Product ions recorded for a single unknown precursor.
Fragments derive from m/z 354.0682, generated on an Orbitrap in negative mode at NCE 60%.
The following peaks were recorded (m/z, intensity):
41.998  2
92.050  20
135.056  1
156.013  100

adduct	[M+Cl]-
formula	C15H17N3O3S
smiles	c1ccc(S(=O)(=O)NCCNC(=O)c2ccc(C)nc2)cc1
